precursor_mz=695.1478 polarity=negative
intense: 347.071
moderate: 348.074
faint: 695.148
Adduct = [2M-H]-
Formula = C16H16N2O5S
Instrument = Bruker timsTOF Pro 2
Collision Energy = 20 eV
Ccs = 247.4
